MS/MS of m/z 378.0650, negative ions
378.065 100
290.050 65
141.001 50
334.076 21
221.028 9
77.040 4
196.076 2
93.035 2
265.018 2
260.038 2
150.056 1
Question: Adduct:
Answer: [M-H]-
Question: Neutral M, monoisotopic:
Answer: 379.0726
Question: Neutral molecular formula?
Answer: C17H17NO7S
Question: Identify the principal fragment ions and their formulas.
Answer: 334.076 C16H16NO5S-, 290.050 C14H12NO4S-, 141.001 C6H5O2S-
Question: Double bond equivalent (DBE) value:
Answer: 10
Question: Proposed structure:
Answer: O=C(O)C1CN(C(=O)c2occc2CS(=O)(=O)c2ccccc2)CCO1
Question: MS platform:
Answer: Bruker timsTOF Pro 2
Question: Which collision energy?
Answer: 20/40/60 eV combined
Question: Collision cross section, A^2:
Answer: 176.0
